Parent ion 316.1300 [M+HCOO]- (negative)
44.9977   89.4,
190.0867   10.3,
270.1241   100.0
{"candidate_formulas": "C15H17N3O2 (-1.0 ppm), C7H21N5O4S (+1.4 ppm), C8H17N9S (-3.6 ppm), C10H17F4N3O (+3.8 ppm), C10H20F3N3S (-4.4 ppm); 10 CHNOPSFCl formulas within 5 ppm", "formula": "C15H17N3O2", "smiles": "CC1(C)COc2ccc(C(=O)NCc3ccn[nH]3)cc21", "instrument": "Orbitrap ID-X", "collision_energy": "NCE 20"}
